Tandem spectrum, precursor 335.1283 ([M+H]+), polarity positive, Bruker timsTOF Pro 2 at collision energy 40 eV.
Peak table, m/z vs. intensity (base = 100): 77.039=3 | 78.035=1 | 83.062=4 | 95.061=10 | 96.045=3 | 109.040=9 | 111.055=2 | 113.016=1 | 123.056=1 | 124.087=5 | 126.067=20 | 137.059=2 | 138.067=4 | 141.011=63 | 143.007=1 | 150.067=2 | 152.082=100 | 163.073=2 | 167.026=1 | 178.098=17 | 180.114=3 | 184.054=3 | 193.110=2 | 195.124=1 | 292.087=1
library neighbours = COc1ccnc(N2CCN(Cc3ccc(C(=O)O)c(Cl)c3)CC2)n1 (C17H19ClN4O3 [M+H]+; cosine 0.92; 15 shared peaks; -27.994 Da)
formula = C16H19ClN4O2
fragments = 152.082 C7H10N3O+, 141.011 C7H6ClO+, 126.067 C5H8N3O+
smiles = COc1ccnc(N2CCN(Cc3cc(O)cc(Cl)c3)CC2)n1
name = 3-chloro-5-{[4-(4-methoxypyrimidin-2-yl)piperazin-1-yl]methyl}phenol
